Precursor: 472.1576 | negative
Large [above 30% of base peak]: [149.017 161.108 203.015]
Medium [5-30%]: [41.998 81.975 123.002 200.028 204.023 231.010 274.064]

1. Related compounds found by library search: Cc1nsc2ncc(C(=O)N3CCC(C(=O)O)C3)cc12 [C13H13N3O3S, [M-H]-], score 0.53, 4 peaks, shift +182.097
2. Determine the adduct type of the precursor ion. [M+Cl]-
3. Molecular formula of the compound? C23H27N5O2S
4. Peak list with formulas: 200.028 C10H6N3S-; 161.108 C10H13N2-; 149.017 C7H5N2S-; 41.998 CNO-
5. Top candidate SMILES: c1c(NC(=O)C(CCC)NC(=O)c2cnc3snc(C)c3c2)cccc1N1CCCC1
6. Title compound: 2-({3-methyl-[1,2]thiazolo[5,4-b]pyridin-5-yl}formamido)-N-[3-(pyrrolidin-1-yl)phenyl]pentanamide
7. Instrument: Orbitrap ID-X
8. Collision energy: 60% (normalized)
